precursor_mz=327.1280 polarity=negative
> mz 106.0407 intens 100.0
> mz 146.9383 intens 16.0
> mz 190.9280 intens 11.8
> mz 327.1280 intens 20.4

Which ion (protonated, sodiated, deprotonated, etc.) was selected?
[M-H]-
Top-ranked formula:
C17H20N4OS
Which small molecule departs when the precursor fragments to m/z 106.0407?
C12H15NOS
List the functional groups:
amide, thiophene, imidazole, pyrazole
Output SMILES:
O=C(NCCn1ccn2nccc12)C1(c2cccs2)CCCC1
MS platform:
Orbitrap ID-X
Which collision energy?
NCE 20
